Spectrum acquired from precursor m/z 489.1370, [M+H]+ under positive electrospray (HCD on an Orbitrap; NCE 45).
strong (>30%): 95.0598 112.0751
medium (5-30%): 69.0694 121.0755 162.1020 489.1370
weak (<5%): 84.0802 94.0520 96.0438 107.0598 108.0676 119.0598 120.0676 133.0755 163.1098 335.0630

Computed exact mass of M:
488.1300
Which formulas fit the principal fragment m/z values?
112.0751 C6H10NO+; 95.0598 C5H7N2+; 69.0694 C5H9+
Which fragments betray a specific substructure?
84.0802 = tetrahydropyridinium (piperidine type)
Provide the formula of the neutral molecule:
C21H24N6O4S2
What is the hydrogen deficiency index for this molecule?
13
Which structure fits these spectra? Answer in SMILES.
C1CN(c2ccccn2)CCN1S(=O)(=O)c1cc(-c2nnc(C(=O)N3CCCCC3)o2)cs1
What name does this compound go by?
1-({4-[5-(PIPERIDINE-1-CARBONYL)-1,3,4-OXADIAZOL-2-YL]THIOPHEN-2-YL}SULFONYL)-4-(PYRIDIN-2-YL)PIPERAZINE
